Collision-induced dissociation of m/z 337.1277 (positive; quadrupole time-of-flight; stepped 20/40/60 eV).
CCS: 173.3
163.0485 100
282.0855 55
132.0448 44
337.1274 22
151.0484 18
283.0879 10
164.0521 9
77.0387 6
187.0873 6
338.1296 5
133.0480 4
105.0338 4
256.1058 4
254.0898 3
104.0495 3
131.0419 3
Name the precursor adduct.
[M+H]+
Proposed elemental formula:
C16H15F3N4O
Are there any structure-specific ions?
105.0338 = benzoyl; 77.0387 = phenyl
Any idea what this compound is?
N-(prop-2-yn-1-yl)-2-({[1-(2,2,2-trifluoroethyl)-1H-imidazol-2-yl]methyl}amino)benzamide
Translate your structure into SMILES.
C(n1ccnc1CNc1ccccc1C(=O)NCC#C)C(F)(F)F
